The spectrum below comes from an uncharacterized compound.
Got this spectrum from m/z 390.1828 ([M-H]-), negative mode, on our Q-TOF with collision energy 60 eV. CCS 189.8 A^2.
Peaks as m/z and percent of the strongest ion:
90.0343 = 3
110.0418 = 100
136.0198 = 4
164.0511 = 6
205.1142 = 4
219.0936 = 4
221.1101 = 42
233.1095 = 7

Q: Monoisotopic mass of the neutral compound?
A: 391.1907
Q: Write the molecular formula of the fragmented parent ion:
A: C20H25FN3O4-
Q: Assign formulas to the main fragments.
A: 233.1095 C13H14FN2O-, 221.1101 C12H14FN2O-, 219.0936 C12H12FN2O-, 205.1142 C12H14FN2-, 110.0418 C6H5FN-
Q: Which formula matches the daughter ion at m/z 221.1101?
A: C12H14FN2O-
Q: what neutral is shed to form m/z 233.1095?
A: C7H11NO3
Q: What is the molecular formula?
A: C20H26FN3O4
Q: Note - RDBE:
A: 9
Q: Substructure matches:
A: carboxylic acid; amide; lactam; tertiary amine; benzene ring; piperidine; aryl fluoride
Q: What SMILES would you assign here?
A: c1(NC(=O)C2CCN(C3CCCCN(CC(=O)O)C3=O)CC2)ccc(F)cc1
